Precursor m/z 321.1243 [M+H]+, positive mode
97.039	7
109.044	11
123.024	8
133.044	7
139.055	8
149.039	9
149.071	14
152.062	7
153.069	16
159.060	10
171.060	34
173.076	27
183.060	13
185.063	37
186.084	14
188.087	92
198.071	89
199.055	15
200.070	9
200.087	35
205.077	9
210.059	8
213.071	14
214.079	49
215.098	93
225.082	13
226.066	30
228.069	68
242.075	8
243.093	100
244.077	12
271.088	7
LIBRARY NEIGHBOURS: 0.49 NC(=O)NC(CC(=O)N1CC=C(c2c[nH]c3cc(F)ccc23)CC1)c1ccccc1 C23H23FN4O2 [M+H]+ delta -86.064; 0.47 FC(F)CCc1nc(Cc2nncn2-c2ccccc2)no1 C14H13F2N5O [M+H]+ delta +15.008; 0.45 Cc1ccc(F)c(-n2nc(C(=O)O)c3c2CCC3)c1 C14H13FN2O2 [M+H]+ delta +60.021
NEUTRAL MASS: 320.1172
FORMULA: C16H17FN2O4
PRECURSOR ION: C16H18FN2O4+
FRAGMENTS: 243.093 C14H12FN2O+, 228.069 C13H9FN2O+, 215.098 C13H12FN2+
GROUPS: ester; alcohol; methoxy; benzene ring; pyrazole; aryl fluoride
SMILES: COC(=O)C1C(c2cccc(F)c2)c2c([nH][nH]c2=O)CC1(C)O
INSTRUMENT: Orbitrap ID-X
COLLISION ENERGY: NCE 60%
